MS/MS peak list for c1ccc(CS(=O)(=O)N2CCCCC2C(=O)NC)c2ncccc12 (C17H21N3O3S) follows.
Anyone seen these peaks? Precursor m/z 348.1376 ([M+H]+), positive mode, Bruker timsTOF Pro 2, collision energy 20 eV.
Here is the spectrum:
142.0657 ... 35
206.0278 ... 100
208.0253 ... 7
